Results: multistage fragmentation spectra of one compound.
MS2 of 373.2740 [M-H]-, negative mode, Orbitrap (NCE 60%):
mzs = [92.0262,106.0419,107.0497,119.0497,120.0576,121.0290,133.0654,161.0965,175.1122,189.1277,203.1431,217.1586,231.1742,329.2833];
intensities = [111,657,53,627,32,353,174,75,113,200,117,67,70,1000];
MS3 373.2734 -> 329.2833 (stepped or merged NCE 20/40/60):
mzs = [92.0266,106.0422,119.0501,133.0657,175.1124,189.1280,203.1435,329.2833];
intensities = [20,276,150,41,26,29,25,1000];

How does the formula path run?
C24H37O3- -(CO2)-> C23H37O-
{"formula": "C24H38O3", "smiles": "CCCCCCC=CCCCCCCCCCc1cccc(O)c1C(=O)O", "name": "Ginkgolic acid C17:1"}
